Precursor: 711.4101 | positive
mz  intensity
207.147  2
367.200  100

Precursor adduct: [2M+Na]+. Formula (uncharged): C20H28N2O3. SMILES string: C1CCCCC1CC(=O)NCCNC(=O)C1(O)Cc2ccccc2C1. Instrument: Bruker timsTOF Pro 2. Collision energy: 60 eV. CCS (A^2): 272.8.
